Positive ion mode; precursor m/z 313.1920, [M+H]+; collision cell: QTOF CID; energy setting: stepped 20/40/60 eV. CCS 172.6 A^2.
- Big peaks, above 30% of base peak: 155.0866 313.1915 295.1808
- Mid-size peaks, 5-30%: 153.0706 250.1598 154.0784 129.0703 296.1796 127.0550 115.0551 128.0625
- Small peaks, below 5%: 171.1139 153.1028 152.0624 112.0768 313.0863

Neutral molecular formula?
C19H24N2O2
Structure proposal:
NC(=O)CC1(O)CCCN(CCc2ccc3ccccc3c2)C1
